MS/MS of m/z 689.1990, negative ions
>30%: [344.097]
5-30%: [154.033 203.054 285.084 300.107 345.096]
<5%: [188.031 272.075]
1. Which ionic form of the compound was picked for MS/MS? [2M-H]-
2. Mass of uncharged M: 345.1035
3. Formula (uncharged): C18H19NO4S
4. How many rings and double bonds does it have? 10
5. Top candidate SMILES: COc1ccc(-c2cc(C(=O)N3CCCC3C(=O)O)sc2C)cc1
6. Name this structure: (2R)-1-[4-(4-methoxyphenyl)-5-methylthiophene-2-carbonyl]pyrrolidine-2-carboxylic acid
7. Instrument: Bruker timsTOF Pro 2
8. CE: 20/40/60 eV combined
9. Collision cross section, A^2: 245.7
